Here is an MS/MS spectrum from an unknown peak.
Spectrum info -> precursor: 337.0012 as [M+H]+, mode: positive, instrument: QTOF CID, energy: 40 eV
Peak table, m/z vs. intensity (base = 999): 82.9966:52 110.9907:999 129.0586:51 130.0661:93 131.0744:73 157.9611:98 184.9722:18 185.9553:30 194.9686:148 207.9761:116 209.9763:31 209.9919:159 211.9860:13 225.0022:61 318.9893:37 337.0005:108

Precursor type [M+H]+; M(neutral) = 337.0012 - 1.0073 = 335.9939 Da.
Elemental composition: C14H13BrN2OS, +2.2 ppm, RDBE 9.
Observed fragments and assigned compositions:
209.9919 C9H9BrN+, loss of C5H5NOS
207.9761 C9H7BrN+, loss of C5H7NOS
194.9686 C8H6BrN+, loss of C6H8NOS
157.9611 C5H5BrN+, loss of C9H9NOS
110.9907 C5H3OS+, loss of C9H11BrN2
The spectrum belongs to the C14H13BrN2OS compound C1CC1C(NC(=O)c1ccsc1)c1cncc(Br)c1.
